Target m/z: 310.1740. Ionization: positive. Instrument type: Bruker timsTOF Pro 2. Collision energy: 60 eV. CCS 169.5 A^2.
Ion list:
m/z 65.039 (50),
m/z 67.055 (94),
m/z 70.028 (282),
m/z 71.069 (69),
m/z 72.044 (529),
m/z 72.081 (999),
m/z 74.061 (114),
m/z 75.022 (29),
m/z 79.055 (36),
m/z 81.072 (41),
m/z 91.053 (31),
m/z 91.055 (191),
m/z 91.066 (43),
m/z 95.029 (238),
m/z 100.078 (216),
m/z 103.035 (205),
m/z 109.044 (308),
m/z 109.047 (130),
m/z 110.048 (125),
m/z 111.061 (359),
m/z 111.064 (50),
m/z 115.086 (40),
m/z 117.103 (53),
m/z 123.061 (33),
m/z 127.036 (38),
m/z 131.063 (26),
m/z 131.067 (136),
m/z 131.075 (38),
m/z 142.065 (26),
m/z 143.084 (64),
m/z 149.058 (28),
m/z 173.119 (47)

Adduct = [M+H]+
Formula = C13H22F3N3O2
Groups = amide; urea; trifluoromethyl
Smiles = CC(NC(=O)NC(C1CCCC1)C(F)(F)F)C(=O)N(C)C
